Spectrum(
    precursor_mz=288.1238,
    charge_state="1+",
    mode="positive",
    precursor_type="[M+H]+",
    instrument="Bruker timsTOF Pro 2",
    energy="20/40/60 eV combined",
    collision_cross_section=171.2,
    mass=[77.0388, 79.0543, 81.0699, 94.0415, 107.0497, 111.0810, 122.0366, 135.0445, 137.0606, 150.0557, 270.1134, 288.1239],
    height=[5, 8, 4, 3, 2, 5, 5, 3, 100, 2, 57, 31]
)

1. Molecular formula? C16H17NO4
2. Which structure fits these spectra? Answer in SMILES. CCc1cc(C)c(C(=O)Nc2cc(C(=O)O)ccc2C)o1
